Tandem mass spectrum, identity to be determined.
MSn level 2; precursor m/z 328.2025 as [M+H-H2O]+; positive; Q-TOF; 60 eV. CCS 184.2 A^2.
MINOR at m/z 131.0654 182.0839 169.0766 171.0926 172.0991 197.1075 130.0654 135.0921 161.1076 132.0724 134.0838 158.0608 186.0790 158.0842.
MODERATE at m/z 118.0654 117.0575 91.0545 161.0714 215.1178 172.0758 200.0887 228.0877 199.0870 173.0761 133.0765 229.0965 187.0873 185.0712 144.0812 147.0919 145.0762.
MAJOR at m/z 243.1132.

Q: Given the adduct [M+H-H2O]+, what is the neutral mass? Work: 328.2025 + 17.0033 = 345.2058 Da.
Mass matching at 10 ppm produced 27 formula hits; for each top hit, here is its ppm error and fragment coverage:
C12H27N9OS -0.4 ppm, 64%
C19H27N3O3 +1.6 ppm, 90%
C14H28ClN7O +4.1 ppm, 76%
C13H28N7O2P +4.6 ppm, 72%
C12H24FN9O2 +6.1 ppm, 78%
The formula C19H27N3O3 best accounts for the observed fragments, at +1.6 ppm and RDBE 8.
Main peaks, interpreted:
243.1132 C14H15N2O2+, loss of C5H11N
228.0877 C13H12N2O2+, loss of C6H14N
215.1178 C13H15N2O+, loss of C6H11NO
172.0758 C11H10NO+, loss of C8H16N2O
161.0714 C9H9N2O+, loss of C10H17NO
118.0654 C8H8N+, loss of C11H18N2O2
117.0575 C8H7N+, loss of C11H19N2O2
Structure: CC(C)N1CCN(c2cccc(NC(=O)CC3(C(=O)O)CC3)c2)CC1 (C19H27N3O3).
